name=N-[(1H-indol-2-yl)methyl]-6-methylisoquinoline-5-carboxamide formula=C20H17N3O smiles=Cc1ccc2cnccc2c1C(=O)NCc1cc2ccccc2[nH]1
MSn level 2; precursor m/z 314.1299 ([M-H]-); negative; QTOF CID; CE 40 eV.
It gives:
**over 30%** 142.0659,116.0513
**5 to 30%** 185.0722
**up to 5%** 143.0636,146.0628,158.0593
CCS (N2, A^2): 178.1
